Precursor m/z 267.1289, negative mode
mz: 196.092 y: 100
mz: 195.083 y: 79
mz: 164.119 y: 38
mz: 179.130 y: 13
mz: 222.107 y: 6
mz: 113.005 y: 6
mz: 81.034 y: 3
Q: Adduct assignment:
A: [M-H]-
Q: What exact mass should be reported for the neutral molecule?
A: 268.1358
Q: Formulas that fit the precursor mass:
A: C12H20N4OS (+1.5 ppm), C17H17FN2 (-5.2 ppm), C11H24O5S (+6.5 ppm), C12H17FN4O2 (+9.8 ppm); 17 CHNOPSFCl formulas within 10 ppm
Q: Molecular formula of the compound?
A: C12H20N4OS
Q: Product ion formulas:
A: 222.107 C11H16N3S-, 196.092 C9H14N3S-, 164.119 C9H14N3-
Q: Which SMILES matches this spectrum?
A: CC(Sc1nc(CCC2CCCC2)n[nH]1)C(N)=O
Q: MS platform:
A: Bruker timsTOF Pro 2
Q: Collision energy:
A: 40 eV
Q: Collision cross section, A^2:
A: 168.4
